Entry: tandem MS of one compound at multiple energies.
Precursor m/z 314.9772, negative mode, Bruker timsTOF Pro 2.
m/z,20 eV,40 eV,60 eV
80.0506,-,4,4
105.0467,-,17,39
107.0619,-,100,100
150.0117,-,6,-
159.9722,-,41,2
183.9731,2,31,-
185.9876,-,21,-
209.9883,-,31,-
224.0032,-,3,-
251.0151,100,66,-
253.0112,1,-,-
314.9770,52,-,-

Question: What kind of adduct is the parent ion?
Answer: [M-H]-
Question: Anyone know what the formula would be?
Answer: C12H10Cl2N2O2S
Question: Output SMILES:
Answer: Cc1ccnc(NS(=O)(=O)c2ccc(Cl)c(Cl)c2)c1
